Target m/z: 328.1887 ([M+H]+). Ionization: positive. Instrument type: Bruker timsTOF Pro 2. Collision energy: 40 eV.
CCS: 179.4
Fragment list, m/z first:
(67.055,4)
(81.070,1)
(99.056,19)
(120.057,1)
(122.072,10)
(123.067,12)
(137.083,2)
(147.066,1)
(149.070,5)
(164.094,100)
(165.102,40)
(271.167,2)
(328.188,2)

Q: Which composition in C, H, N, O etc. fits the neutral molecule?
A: C16H21N7O
Q: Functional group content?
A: aniline nitrogen; pyrimidine
Q: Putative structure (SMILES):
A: CCc1cc(NC2CCC(Cc3nnc(C)o3)C2)n2ncnc2n1
